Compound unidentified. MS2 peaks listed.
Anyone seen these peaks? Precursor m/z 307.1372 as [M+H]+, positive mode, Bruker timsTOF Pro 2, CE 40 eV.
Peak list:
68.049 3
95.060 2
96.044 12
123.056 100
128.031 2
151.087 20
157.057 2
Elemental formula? C15H16F2N4O. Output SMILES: CCOc1ncnc2c1CN(Cc1cc(F)ncc1F)CC2.
